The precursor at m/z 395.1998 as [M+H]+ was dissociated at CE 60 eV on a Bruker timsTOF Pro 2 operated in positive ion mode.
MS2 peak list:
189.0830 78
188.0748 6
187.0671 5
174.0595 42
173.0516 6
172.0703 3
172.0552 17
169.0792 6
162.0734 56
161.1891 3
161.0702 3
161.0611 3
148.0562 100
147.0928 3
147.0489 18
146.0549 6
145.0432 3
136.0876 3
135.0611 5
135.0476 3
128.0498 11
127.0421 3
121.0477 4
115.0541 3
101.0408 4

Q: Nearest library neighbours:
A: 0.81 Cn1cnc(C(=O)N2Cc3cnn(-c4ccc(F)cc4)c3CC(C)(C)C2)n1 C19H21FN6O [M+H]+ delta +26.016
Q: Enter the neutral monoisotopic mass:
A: 394.1917
Q: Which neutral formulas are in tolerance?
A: C21H23FN6O (+2.0 ppm), C19H28FN4O2P (-2.2 ppm), C17H31FN2O5S (-3.2 ppm), C16H23F5N6 (+5.3 ppm), C18H29F3N2O2S (+5.9 ppm); 85 CHNOPSFCl formulas within 10 ppm
Q: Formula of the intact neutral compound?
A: C21H23FN6O
Q: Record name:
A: N-[(4-fluorophenyl)(1-methyl-1H-pyrazol-3-yl)methyl]-4-(pyrimidin-4-yl)piperidine-1-carboxamide
Q: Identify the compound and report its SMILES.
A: Cn1ccc(C(NC(=O)N2CCC(c3ccncn3)CC2)c2ccc(F)cc2)n1
